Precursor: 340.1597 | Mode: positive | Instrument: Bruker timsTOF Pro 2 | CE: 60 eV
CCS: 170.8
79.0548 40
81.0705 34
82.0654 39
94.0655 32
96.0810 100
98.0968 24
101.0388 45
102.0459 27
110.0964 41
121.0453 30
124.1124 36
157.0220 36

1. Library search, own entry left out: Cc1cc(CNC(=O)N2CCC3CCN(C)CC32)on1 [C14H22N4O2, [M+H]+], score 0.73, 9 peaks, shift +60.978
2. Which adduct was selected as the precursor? [M+H]+
3. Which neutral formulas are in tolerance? C17H23ClFN3O (+3.1 ppm), C15H19F2N5O2 (+5.1 ppm), C10H19F6N5O (+9.0 ppm); 42 CHNOPSFCl formulas within 10 ppm
4. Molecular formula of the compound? C17H23ClFN3O
5. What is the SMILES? CN1CCC2(CCN(C(=O)NCCc3ccc(F)cc3Cl)C2)C1
6. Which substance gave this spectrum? N-[2-(2-chloro-4-fluorophenyl)ethyl]-7-methyl-2,7-diazaspiro[4.4]nonane-2-carboxamide
